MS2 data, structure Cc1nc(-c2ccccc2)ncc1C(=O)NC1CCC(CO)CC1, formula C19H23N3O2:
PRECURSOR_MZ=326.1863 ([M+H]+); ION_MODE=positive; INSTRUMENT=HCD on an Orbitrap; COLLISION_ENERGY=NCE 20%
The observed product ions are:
strong (>30%): 326.186
medium (5-30%): 214.097 197.070
weak (<5%): 95.085
